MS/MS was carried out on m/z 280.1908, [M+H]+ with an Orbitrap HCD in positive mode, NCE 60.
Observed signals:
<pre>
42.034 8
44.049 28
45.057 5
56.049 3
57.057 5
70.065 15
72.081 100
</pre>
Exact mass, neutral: 279.1834
Product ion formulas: 72.081 C4H10N+, 70.065 C4H8N+, 44.049 C2H6N+
What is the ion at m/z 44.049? C2H6N+
Molecular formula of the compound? C16H25NO3
double_bond_equivalents: 5
What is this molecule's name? Moxisylyte
Structure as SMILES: CC(=O)Oc1cc(C(C)C)c(OCCN(C)C)cc1C
